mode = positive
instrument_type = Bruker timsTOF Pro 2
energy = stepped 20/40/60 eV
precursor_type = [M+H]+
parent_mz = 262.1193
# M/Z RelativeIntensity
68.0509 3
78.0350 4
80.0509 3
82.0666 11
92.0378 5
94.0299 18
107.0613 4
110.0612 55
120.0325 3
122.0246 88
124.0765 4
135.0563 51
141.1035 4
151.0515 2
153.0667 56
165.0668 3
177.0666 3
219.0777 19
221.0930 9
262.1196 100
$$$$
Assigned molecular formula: C13H15N3O3
Please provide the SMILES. Cc1noc(C)c1CN(C)C(=O)c1ccc(O)nc1
